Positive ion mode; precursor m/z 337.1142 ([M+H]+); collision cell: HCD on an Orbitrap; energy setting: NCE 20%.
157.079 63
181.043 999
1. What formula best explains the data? C15H20N4OS2
2. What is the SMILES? Cc1cc(C)nc(SCC(=O)Nc2nc(C(C)(C)C)cs2)n1
